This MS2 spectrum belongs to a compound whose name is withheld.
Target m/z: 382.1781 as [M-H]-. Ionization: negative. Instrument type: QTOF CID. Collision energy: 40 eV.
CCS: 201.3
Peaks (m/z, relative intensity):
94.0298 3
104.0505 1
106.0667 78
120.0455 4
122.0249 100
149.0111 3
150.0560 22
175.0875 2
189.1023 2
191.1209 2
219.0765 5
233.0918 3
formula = C21H25N3O4
rdbe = 11
groups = amide, tertiary amine, benzene ring
smiles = O1CCOc2cc(NC(=O)CN(CC)CC(=O)Nc3ccc(C)cc3)ccc21
